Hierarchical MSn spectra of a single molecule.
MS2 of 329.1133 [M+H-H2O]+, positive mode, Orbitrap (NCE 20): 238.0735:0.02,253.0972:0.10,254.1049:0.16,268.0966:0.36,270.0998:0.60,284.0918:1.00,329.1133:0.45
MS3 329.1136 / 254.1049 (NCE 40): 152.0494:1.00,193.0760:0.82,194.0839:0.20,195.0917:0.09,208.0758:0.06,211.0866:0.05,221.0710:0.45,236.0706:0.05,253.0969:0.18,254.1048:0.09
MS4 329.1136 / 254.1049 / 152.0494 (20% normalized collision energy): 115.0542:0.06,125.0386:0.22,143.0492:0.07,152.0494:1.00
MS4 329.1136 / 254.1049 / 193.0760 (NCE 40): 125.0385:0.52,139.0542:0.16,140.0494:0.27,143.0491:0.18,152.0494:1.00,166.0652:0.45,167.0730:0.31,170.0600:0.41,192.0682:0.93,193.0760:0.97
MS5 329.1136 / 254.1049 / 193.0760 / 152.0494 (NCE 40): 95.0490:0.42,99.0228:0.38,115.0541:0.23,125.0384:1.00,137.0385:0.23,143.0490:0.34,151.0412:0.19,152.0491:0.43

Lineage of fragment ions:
C17H17N2O5+, minus C2H3O3 gives C15H14N2O2+, minus C2H5O2 gives C13H9N2+, minus C2H3N gives C11H6N+
1. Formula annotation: C17H18N2O6
2. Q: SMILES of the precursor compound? N1C(C)=C(C(=O)OC)C(c2ccccc2[N+](=O)[O-])C(C(=O)OC)=C1C
3. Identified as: nifedipine
